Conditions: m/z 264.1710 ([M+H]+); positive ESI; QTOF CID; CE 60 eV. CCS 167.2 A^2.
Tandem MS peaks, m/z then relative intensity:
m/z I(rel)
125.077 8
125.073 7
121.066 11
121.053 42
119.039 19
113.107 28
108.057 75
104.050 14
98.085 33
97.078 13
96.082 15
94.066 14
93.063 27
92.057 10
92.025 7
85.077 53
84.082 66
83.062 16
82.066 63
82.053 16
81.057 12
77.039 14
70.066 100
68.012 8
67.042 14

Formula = C14H21N3O2
Groups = amide, methoxy, secondary amine, tertiary amine, benzene ring
Smiles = COc1cccc(NC(=O)CN2CCCNCC2)c1
